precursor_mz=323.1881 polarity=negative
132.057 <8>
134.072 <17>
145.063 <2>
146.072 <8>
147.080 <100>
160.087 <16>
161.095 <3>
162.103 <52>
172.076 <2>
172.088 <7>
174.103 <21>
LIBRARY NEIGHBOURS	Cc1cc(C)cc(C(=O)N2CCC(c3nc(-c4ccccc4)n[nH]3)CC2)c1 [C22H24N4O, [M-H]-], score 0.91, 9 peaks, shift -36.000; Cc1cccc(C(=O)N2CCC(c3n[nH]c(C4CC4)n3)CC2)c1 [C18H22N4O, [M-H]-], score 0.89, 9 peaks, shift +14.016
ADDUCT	[M-H]-
FORMULA	C19H24N4O
FRAGMENTS	174.103 C10H12N3-; 172.088 C10H10N3-; 162.103 C9H12N3-; 160.087 C9H10N3-; 147.080 C10H11O-; 146.072 C8H8N3-; 134.072 C7H8N3-; 132.057 C7H6N3-
GROUPS	amide; benzene ring; piperidine
SMILES	Cc1cc(C)cc(C(=O)N2CCC(c3n[nH]c(C4CC4)n3)CC2)c1
NAME	4-(5-cyclopropyl-1H-1,2,4-triazol-3-yl)-1-(3,5-dimethylbenzoyl)piperidine
INSTRUMENT	Bruker timsTOF Pro 2
COLLISION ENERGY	60 eV
CCS	194.6
